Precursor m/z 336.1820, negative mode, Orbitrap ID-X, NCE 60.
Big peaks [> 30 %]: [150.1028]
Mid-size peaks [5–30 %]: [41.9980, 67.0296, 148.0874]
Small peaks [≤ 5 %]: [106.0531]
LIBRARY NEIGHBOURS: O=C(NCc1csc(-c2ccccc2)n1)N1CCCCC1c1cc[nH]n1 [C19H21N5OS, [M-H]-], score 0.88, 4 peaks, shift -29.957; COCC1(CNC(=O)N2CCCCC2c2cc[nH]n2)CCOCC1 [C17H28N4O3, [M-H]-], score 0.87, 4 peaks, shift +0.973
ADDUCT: [M-H]-
FORMULA: C19H23N5O
SMILES: O=C(NCCc1c[nH]c2ccccc12)N1CCCCC1c1ncc[nH]1
